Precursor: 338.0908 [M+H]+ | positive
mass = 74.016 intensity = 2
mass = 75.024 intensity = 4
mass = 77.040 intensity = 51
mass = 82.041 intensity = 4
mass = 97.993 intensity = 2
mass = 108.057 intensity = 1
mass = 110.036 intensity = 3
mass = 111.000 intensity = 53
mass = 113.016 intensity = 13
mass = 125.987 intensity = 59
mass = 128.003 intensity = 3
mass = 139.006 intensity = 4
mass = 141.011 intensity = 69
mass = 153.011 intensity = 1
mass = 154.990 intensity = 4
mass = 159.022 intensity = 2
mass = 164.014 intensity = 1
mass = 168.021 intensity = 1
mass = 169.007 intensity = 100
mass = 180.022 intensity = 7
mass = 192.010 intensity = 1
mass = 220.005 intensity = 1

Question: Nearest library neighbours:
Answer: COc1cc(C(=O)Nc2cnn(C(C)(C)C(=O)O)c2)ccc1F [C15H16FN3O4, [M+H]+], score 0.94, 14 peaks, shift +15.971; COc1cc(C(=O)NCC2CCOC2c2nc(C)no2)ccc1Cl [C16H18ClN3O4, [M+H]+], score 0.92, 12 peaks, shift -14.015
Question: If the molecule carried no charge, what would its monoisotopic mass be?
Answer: 337.0829
Question: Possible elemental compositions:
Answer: C16H11F4N3O (-0.9 ppm), C15H16ClN3O4 (+1.7 ppm), C16H17ClFN3S (+5.8 ppm); 84 CHNOPSFCl formulas within 10 ppm
Question: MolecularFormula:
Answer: C15H16ClN3O4
Question: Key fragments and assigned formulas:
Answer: 169.007 C8H6ClO2+, 141.011 C7H6ClO+, 113.016 C6H6Cl+, 111.000 C6H4Cl+, 77.040 C6H5+
Question: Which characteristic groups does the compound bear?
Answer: carboxylic acid; amide; methoxy; benzene ring; pyrazole; aryl chloride
Question: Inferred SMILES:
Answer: COc1cc(C(=O)Nc2cnn(C(C)(C)C(=O)O)c2)ccc1Cl
Question: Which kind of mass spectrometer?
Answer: Bruker timsTOF Pro 2
Question: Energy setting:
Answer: 60 eV
Question: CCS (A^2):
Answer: 186.2
